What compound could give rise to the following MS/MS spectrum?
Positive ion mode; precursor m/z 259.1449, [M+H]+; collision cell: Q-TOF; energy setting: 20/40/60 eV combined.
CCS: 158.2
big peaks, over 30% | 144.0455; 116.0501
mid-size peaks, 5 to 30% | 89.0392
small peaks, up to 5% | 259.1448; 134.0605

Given [M+H]+, one obtains M = 259.1449 - 1.0073 = 258.1376 Da.
14 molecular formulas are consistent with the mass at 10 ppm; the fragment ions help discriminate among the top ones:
C7H20ClFN6O +2.0 ppm, 54%
C6H20FN6O2P +2.7 ppm, 63%
C15H18N2O2 +3.1 ppm, 100%
C10H19ClN6 +6.4 ppm, 55%
C8H15FN8O +9.1 ppm, 63%
C15H18N2O2 accounts for the largest share of fragment intensity and is selected (+3.1 ppm, RDBE 8).
Major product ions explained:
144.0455 C9H6NO+, loss of C6H13NO
116.0501 C8H6N+, loss of C7H13NO2
In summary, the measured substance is CC1COCCN(C(=O)c2cccc3[nH]ccc23)C1, of composition C15H18N2O2.
